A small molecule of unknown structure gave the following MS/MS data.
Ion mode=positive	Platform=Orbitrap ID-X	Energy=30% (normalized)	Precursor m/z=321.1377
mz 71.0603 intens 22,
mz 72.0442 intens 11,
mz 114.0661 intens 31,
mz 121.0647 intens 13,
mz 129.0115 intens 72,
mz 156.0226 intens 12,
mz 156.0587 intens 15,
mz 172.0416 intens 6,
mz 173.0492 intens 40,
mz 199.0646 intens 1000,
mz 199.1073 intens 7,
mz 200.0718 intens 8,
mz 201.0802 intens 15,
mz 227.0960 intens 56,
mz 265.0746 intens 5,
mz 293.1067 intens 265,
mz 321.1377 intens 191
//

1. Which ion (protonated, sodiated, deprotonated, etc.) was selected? [M+H]+
2. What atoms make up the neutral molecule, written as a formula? C15H20N4O2S
3. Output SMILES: CCOc1nc(SCCOc2ccccc2)nc(N(C)C)n1
